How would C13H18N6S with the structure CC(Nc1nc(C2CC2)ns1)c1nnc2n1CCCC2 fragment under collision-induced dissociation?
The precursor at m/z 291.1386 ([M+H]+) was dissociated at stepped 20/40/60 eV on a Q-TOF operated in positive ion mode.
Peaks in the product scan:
82.041 8 C3H4N3+
100.022 8
101.017 9
108.056 11 C5H6N3+
124.087 79 C6H10N3+
150.103 100 C8H12N3+
168.059 19 C7H10N3S+
291.139 88 C13H19N6S+
CCS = 168.6
